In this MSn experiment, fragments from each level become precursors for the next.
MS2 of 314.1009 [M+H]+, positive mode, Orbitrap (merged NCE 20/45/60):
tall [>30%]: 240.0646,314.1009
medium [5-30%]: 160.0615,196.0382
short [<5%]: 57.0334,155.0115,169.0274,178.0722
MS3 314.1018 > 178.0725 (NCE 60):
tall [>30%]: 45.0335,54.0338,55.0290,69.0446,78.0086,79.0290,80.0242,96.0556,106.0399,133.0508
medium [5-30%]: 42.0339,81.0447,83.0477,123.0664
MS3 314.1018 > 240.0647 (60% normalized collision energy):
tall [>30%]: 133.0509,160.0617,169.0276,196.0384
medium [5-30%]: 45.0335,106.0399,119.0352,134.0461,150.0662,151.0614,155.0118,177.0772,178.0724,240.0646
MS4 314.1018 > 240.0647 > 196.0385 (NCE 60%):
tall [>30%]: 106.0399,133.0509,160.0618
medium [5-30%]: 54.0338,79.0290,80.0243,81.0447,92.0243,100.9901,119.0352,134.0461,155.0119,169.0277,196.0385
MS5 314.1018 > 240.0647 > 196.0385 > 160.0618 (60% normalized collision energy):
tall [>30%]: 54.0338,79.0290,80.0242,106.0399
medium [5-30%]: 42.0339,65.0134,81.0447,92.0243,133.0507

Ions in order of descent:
C12H17ClN5O3+ -(C5H9ClO2)-> C7H8N5O+
C12H17ClN5O3+ -(C3H6O2)-> C9H11ClN5O+ -(C2H4O)-> C7H7ClN5+ -(ClH)-> C7H6N5+
1. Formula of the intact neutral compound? C12H16ClN5O3
2. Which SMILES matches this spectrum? OCC(O)Cn1cnc(Cl)c2nc(N3CCOCC3)nc1-2
